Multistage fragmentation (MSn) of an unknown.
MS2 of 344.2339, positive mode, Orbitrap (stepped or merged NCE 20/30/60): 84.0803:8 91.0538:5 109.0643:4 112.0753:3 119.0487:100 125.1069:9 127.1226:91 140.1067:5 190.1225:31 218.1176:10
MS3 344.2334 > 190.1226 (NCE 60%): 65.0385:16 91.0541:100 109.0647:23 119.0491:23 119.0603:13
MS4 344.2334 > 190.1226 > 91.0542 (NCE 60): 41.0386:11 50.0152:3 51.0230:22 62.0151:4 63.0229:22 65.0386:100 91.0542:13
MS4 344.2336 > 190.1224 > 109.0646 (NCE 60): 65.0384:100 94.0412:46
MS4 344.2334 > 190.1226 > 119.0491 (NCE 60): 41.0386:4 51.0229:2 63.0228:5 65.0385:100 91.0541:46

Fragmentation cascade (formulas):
C20H30N3O2+ -(C8H14N2O)-> C12H16NO+ -(C5H9NO)-> C7H7+
C20H30N3O2+ -(C8H14N2O)-> C12H16NO+ -(C5H7N)-> C7H9O+
C20H30N3O2+ -(C8H14N2O)-> C12H16NO+ -(C4H9N)-> C8H7O+
Anyone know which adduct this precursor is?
[M+H]+
Formula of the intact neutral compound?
C20H29N3O2
Deduced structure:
Cc1ccc(C(=O)NC(C(=O)N2CCN3CCCC3C2)C(C)C)cc1
